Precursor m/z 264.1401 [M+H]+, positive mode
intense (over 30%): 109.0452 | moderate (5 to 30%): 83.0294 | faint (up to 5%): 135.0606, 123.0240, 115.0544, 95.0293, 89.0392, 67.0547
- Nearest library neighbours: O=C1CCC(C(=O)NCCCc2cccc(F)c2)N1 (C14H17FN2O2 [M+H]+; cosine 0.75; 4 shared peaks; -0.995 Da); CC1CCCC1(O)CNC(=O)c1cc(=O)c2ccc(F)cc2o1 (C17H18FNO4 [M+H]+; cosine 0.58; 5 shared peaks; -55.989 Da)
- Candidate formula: C15H18FNO2
- How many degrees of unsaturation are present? 7
- Propose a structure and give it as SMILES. O=C(N1CC(O)C1)C1(c2ccc(F)cc2)CCCC1
- MS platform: Bruker timsTOF Pro 2
- Which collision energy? 60 eV
- Collision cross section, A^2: 158.1
